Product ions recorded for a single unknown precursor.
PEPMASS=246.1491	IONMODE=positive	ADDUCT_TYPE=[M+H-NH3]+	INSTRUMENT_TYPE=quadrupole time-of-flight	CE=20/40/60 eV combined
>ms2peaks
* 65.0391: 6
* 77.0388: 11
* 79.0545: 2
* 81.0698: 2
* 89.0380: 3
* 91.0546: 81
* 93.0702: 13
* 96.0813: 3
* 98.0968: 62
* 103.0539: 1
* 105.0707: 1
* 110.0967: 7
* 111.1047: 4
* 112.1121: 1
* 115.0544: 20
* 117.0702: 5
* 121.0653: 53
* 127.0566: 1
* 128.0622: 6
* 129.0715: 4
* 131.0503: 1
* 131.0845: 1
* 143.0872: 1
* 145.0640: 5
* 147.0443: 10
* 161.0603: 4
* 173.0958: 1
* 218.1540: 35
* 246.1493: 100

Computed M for [M+H-NH3]+: 246.1491 + 16.0193 = 262.1684
Neutral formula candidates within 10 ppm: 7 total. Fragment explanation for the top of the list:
C15H22N2O2 +0.9 ppm, 96%
C8H22N8S -1.7 ppm, 60%
C8H19FN8O +6.8 ppm, 94%
In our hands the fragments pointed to C15H22N2O2: +0.9 ppm, RDBE 6.
Major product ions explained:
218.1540 C14H20NO+, loss of carbon monoxide (CO)
147.0443 C9H7O2+, loss of C6H13N
121.0653 C8H9O+, loss of C7H11NO
110.0967 C7H12N+, loss of C8H8O2
98.0968 C6H12N+, loss of C9H8O2
93.0702 C7H9+, loss of C8H11NO2
91.0546 C7H7+, loss of C8H13NO2; benzyl/tropylium
77.0388 C6H5+, loss of C9H15NO2; phenyl
65.0391 C5H5+, loss of C10H15NO2
These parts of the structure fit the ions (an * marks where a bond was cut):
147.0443 *Cc1cccc(OCC(*)=O)c1
121.0653 *COc1cccc(C*)c1
98.0968 *N1CCC(C)CC1
93.0702 *Cc1cccc(*)c1
Taken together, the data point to CC1CCN(C(=O)COc2cccc(CN)c2)CC1 (C15H22N2O2).
